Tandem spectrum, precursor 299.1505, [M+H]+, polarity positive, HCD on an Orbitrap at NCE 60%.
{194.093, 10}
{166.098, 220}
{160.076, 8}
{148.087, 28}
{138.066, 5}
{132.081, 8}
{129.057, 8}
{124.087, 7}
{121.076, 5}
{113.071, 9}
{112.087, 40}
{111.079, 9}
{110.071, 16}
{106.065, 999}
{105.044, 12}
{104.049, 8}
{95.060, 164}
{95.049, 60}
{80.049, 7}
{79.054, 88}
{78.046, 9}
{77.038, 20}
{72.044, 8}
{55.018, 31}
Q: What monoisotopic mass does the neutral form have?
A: 298.1430
Q: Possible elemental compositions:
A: C16H18N4O2 (+0.8 ppm), C13H27FO2S2 (-1.4 ppm), C12H23FO7 (+1.5 ppm), C13H19FN4O3 (-3.0 ppm), C8H22N6O4S (+3.0 ppm); 13 CHNOPSFCl formulas within 5 ppm
Q: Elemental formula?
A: C16H18N4O2
Q: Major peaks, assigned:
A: 166.098 C8H12N3O+; 106.065 C7H8N+; 95.060 C5H7N2+
Q: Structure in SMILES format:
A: Cc1n[nH]c(C)c1NC(=O)C1CC(=O)N(c2ccccc2)C1
